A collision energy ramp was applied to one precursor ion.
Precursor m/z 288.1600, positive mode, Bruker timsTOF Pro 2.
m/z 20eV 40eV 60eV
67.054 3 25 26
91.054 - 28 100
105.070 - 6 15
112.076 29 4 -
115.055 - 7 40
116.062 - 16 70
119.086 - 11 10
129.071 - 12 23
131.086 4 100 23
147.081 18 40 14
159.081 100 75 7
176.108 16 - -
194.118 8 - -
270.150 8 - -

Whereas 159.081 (C11H11O+) is the most intense fragment under gentle conditions, 91.054 (C7H7+) prevails under harsh ones.
- Adduct: [M+H]+
- Assign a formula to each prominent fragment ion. 176.108 C11H14NO+, 159.081 C11H11O+, 147.081 C10H11O+, 131.086 C10H11+, 129.071 C10H9+, 119.086 C9H11+, 116.062 C9H8+, 115.055 C9H7+
- Which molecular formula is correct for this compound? C17H21NO3
- Structure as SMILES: Cc1cccc(CC(CNC(=O)C2CC=CC2)C(=O)O)c1
- Name: 3-[(cyclopent-3-en-1-yl)formamido]-2-[(3-methylphenyl)methyl]propanoic acid
